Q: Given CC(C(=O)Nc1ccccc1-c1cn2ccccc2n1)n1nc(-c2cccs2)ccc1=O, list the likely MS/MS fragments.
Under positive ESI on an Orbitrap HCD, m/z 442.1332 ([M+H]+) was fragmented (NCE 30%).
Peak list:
High (>30%): [205.043 [C10H9N2OS+], 210.102, 233.038 [C11H9N2O2S+]]
